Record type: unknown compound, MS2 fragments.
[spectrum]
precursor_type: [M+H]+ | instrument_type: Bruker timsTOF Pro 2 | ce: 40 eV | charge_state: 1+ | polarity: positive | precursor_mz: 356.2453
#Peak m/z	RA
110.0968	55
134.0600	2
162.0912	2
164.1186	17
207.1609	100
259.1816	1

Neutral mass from [M+H]+: 356.2453 - 1.0073 = 355.2380 Da.
formula_candidates=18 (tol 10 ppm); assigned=C20H29N5O; error=+2.3 ppm; rdbe=9
So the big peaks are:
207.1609 C11H19N4+, loss of C9H11NO
164.1186 C9H14N3+, loss of C11H16N2O
110.0968 C7H12N+, loss of C13H18N4O
The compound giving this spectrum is 3-{3-[(3,5-dimethyl-1H-1,2,4-triazol-1-yl)methyl]piperidin-1-yl}-N-methyl-N-phenylpropanamide, C20H29N5O, SMILES C(CC(=O)N(C)c1ccccc1)N1CCCC(Cn2nc(C)nc2C)C1.
